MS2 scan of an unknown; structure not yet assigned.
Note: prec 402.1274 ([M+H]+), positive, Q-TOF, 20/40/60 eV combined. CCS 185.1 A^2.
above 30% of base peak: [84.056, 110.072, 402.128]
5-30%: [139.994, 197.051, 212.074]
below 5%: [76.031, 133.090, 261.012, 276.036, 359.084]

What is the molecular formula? C15H23N5O4S2. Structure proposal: CCN(CC)S(=O)(=O)c1ccc(S(=O)(=O)NC(C)c2nncn2C)cc1.
